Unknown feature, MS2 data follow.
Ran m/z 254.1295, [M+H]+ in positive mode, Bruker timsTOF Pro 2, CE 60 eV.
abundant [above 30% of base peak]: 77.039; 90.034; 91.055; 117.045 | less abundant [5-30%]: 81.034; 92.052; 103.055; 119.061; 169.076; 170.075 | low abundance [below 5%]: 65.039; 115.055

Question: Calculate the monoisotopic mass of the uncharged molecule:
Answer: 253.1215
Question: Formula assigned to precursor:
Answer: C15H16N3O+
Question: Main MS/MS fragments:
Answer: 117.045 C7H5N2+, 103.055 C8H7+, 91.055 C7H7+, 90.034 C6H4N+, 77.039 C6H5+
Question: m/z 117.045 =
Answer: C7H5N2+
Question: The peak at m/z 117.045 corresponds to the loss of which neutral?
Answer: C8H11NO
Question: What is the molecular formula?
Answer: C15H15N3O
Question: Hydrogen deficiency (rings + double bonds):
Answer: 10
Question: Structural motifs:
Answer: aniline nitrogen, nitrile, pyridine, pyrrolidine, furan
Question: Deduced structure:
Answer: Cc1ccc(C#N)c(N2CCCC2c2ccco2)n1
Question: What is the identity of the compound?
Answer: 2-[2-(furan-2-yl)pyrrolidin-1-yl]-6-methylpyridine-3-carbonitrile
